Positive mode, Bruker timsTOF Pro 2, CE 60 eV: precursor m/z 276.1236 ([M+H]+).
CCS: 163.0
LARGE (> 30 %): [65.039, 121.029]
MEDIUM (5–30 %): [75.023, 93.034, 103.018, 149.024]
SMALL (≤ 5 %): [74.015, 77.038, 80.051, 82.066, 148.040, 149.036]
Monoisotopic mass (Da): 275.1158. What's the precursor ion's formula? C15H18NO4+. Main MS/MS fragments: 149.024 C8H5O3+; 148.040 C8H6NO2+; 121.029 C7H5O2+; 103.018 C7H3O+; 93.034 C6H5O+; 75.023 C6H3+; 74.015 C6H2+; 65.039 C5H5+. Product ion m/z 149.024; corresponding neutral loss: C7H13NO. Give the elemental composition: C15H17NO4. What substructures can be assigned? carboxylic acid, amide, benzene ring, morpholine. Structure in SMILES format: O=C(O)c1cccc(C(=O)N2CCOC3CCCC32)c1.
